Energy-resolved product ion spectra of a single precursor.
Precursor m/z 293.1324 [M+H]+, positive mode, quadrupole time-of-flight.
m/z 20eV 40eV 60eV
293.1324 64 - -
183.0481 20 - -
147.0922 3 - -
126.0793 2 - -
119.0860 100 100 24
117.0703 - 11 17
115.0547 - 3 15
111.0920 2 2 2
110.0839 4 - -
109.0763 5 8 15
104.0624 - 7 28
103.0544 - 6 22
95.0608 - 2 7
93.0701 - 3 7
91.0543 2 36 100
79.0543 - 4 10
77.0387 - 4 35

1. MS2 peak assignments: 183.0481 C9H11O2S+; 119.0860 C9H11+; 117.0703 C9H9+; 109.0763 C6H9N2+; 104.0624 C8H8+; 103.0544 C8H7+; 77.0387 C6H5+
2. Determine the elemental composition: C15H20N2O2S
3. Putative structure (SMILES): CCc1nc(C)cn1S(=O)(=O)c1ccc(C)c(C)c1C
